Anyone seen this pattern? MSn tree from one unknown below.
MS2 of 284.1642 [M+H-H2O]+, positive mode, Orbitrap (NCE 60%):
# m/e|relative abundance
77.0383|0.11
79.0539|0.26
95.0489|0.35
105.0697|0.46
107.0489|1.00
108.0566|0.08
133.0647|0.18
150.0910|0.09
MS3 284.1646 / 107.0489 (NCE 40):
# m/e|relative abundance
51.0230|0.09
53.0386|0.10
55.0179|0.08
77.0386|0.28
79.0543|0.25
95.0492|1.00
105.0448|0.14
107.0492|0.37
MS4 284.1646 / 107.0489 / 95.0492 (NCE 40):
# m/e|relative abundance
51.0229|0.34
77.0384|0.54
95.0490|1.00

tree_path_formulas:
C18H22NO2+, minus C11H15NO gives C7H7O+, minus C gives C6H7O+
{"formula": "C18H23NO3", "class": "Phenylpropanes", "name": "isoxsuprine", "smiles": "CC(COc1ccccc1)NC(C)C(O)c1ccc(O)cc1"}
